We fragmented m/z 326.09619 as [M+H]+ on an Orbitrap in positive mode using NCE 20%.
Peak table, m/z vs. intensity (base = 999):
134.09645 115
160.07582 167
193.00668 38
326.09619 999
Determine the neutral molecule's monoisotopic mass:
325.0885
Formula, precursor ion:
C17H16N3O2S+
Give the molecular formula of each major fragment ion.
193.00668 C8H5N2O2S+; 160.07582 C10H10NO+; 134.09645 C9H12N+
Suggest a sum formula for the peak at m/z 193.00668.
C8H5N2O2S+
If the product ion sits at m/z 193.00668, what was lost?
C9H11N
Identify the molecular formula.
C17H15N3O2S
Ring/double-bond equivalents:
12
Can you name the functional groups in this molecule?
amide, benzene ring, thiophene
Output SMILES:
O=C(Cc1nnc(-c2ccsc2)o1)N1CCc2ccccc2C1
Annotated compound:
1-(1,2,3,4-TETRAHYDROISOQUINOLIN-2-YL)-2-[5-(THIOPHEN-3-YL)-1,3,4-OXADIAZOL-2-YL]ETHAN-1-ONE
